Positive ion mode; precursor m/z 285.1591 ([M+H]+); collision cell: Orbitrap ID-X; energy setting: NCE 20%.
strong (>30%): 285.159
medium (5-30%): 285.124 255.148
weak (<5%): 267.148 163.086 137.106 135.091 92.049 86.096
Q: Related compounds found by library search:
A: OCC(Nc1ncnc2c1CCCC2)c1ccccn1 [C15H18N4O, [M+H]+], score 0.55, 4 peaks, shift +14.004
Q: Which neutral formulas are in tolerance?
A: C14H24ClF3 (-0.1 ppm), C12H20F4N2O (+2.3 ppm), C17H20N2O2 (-2.3 ppm), C8H22FN6O2P (-2.7 ppm), C10H17FN8O (+3.1 ppm); 11 CHNOPSFCl formulas within 5 ppm
Q: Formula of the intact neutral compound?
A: C17H20N2O2
Q: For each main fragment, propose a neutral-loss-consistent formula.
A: 267.148 C17H19N2O+; 255.148 C16H19N2O+; 135.091 C8H11N2+; 86.096 C5H12N+
Q: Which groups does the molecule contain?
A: amide, alcohol, benzene ring, pyridine
Q: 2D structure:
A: CCN(Cc1ccncc1)C(=O)C(CO)c1ccccc1
Q: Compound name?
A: tropicamide
